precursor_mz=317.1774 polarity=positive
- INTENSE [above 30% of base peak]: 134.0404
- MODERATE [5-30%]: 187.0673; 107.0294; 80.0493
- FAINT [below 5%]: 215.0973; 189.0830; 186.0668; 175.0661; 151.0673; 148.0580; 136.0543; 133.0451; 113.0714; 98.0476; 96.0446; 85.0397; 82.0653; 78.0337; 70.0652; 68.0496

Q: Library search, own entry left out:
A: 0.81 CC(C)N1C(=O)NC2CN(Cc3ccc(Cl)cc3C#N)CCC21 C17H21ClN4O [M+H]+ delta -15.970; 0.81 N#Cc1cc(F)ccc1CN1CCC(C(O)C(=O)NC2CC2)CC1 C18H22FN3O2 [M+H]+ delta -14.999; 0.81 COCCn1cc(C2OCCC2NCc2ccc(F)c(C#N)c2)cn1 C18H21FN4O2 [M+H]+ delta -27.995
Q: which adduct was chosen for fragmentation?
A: [M+H]+
Q: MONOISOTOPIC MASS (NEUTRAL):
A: 316.1699
Q: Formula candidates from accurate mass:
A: C17H21FN4O (+0.6 ppm), C15H26FN2O2P (-4.6 ppm), C17H24N4S (-6.5 ppm); 26 CHNOPSFCl formulas within 10 ppm
Q: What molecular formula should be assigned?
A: C17H21FN4O
Q: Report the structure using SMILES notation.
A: c1cc(F)cc(CN2CCC3C(C2)NC(=O)N3C(C)C)c1C#N
Q: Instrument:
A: Bruker timsTOF Pro 2
Q: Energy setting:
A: 60 eV
Q: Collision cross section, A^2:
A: 165.6
